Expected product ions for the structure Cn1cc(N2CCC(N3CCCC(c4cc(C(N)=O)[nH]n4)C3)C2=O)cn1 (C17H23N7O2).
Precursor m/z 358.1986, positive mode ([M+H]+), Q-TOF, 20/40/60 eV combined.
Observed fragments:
  77.0394	2 [C6H5+]
  91.0546	3 [C7H7+]
  95.0608	2 [C5H7N2+]
  108.0562	4 [C5H6N3+]
  110.0716	27 [C5H8N3+]
  120.0811	4 [C8H10N+]
  136.0513	2 [C6H6N3O+]
  164.0822	11 [C8H10N3O+]
  178.0977	4 [C9H12N3O+]
  204.1137	78 [C11H14N3O+]
  216.1133	4 [C12H14N3O+]
  221.1402	11 [C11H17N4O+]
  233.1399	2 [C12H17N4O+]
  313.1779	13 [C16H21N6O+]
  341.1730	61 [C17H21N6O2+]
  358.1997	100 [C17H24N7O2+]
CCS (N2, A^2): 192.8
